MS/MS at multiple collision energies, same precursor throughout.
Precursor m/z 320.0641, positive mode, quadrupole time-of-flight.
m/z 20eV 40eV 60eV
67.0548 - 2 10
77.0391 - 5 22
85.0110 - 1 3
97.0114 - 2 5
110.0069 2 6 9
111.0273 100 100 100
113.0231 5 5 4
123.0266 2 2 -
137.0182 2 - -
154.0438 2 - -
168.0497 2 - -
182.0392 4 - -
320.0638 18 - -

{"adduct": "[M+H]+", "fragments": "111.0273 C6H7S+", "formula": "C13H13N5OS2", "smiles": "CC(NC(=O)Cn1nnc(-c2cccs2)n1)c1cccs1"}
